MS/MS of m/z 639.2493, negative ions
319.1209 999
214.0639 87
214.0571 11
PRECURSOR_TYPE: [2M-H]-
Monoisotopic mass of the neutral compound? 320.1273
Candidate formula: C18H16N4O2
Which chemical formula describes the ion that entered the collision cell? C36H31N8O4-
Fragment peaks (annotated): 319.1209 C18H15N4O2-, 214.0639 C11H8N3O2-
Rings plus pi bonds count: 13
Please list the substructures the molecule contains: amide, lactam, benzene ring, pyrazole
Which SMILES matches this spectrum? O=C(Nc1ccc2c[nH]nc2c1)C1CC(=O)N(c2ccccc2)C1
MS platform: Bruker timsTOF Pro 2
Which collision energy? 20 eV
CCS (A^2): 247.8
